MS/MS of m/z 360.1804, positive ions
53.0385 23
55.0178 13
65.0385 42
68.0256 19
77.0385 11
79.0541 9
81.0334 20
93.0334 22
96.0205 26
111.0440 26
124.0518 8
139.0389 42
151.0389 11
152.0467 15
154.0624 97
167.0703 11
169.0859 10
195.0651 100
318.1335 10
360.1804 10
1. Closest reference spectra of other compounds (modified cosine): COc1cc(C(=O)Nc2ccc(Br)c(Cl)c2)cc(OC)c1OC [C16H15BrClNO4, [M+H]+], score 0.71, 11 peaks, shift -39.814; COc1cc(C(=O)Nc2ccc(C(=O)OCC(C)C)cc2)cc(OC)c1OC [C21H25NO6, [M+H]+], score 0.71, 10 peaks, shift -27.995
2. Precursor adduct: [M+H]+
3. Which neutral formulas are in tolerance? C20H25NO5 (-0.4 ppm), C12H27ClFN5O4 (-1.2 ppm), C21H29NS2 (-2.8 ppm); 26 CHNOPSFCl formulas within 5 ppm
4. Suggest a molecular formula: C20H25NO5
5. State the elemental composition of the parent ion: C20H26NO5+
6. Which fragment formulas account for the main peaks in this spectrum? 318.1335 C17H20NO5+, 195.0651 C10H11O4+, 169.0859 C9H13O3+, 167.0703 C9H11O3+, 154.0624 C8H10O3+, 152.0467 C8H8O3+, 151.0389 C8H7O3+, 77.0385 C6H5+
7. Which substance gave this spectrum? N-(4-Hydroxy-2-isopropyl-5-methylphenyl)-3,4,5-trimethoxybenzamide
8. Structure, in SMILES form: COc1cc(C(=O)Nc2cc(C)c(O)cc2C(C)C)cc(OC)c1OC
9. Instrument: Orbitrap ID-X, MSn scans merged into one pseudo-MS2
10. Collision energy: NCE 20/30/40/60 merged
